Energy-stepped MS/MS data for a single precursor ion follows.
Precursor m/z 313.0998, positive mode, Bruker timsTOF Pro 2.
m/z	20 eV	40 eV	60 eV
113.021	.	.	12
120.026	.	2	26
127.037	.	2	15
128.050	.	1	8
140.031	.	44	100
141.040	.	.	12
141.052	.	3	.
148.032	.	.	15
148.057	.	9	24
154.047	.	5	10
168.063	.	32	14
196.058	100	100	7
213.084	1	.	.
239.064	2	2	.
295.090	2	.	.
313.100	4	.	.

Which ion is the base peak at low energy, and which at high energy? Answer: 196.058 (C10H8F2NO+) and 140.031 (C7H4F2N+), respectively.
{"adduct": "[M+H]+", "fragments": "196.058 C10H8F2NO+, 168.063 C9H8F2N+, 148.032 C9H5FO+, 141.040 C6H7NO3+, 140.031 C7H4F2N+, 127.037 C7H5F2+, 113.021 C6H3F2+", "formula": "C14H14F2N2O4", "smiles": "N1(c2c(F)cccc2F)CC(NC(=O)C(C)C(=O)O)CC1=O", "name": "2-{[1-(2,6-difluorophenyl)-5-oxopyrrolidin-3-yl]carbamoyl}-2-methylacetic acid"}
